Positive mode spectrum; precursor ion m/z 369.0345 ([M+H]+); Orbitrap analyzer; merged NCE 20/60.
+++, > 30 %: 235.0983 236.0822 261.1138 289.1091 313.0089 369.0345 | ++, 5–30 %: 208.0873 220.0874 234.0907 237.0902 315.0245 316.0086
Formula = C17H13BrN4O
Np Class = Alkaloids > Anthranilic acid alkaloids > Acridone alkaloids
Smiles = C=CC(=O)Nc1ccc2ncnc(Nc3cccc(Br)c3)c2c1
Reported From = Homo sapiens
